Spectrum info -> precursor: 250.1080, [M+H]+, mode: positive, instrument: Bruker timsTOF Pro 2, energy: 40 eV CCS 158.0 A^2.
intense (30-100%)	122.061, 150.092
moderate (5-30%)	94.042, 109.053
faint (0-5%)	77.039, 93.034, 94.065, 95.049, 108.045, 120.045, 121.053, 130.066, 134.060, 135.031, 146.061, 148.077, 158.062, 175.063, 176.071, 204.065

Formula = C13H15NO4
Smiles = O=C(O)C1CC(=O)N(c2ccc(OCC)cc2)C1
